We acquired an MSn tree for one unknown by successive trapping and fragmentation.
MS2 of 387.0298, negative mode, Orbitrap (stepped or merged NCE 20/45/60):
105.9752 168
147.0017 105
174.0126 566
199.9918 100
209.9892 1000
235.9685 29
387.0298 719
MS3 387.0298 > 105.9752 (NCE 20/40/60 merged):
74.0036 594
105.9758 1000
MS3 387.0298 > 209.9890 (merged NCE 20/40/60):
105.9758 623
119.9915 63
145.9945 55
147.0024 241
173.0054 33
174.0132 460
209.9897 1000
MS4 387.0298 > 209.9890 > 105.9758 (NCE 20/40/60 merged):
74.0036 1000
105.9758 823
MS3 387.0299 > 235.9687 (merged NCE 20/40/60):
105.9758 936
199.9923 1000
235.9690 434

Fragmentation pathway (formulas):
C15H11ClF3N4OS- -(C7H6F3NO)-> C8H5ClN3S-
C15H11ClF3N4OS- -(C6H8F3N)-> C9H3ClN3OS-
1. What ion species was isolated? [M-H]-
2. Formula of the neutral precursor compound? C15H12ClF3N4OS
3. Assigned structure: C12(C(F)(F)F)CC1CN(C(=O)Nc1cnc(-c3ccc(Cl)s3)nc1)C2
